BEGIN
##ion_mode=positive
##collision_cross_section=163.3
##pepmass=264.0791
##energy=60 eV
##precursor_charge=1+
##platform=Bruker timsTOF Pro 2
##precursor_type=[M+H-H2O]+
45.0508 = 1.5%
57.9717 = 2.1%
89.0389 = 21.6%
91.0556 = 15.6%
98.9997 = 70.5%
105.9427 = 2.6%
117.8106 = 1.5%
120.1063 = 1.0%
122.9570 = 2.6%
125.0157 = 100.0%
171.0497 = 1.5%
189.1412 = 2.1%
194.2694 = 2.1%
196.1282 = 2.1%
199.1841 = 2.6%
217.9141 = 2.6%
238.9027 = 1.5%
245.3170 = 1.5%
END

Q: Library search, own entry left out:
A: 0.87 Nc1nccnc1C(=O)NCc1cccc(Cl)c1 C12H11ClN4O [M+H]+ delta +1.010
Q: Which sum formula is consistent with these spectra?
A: C14H16ClNO3
Q: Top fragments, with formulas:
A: 125.0157 C7H6Cl+; 91.0556 C7H7+; 89.0389 C7H5+
Q: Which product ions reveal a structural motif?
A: 125.0157 = chlorobenzyl
Q: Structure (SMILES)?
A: O=C(O)C1(CNC(=O)c2cccc(Cl)c2C)CCC1
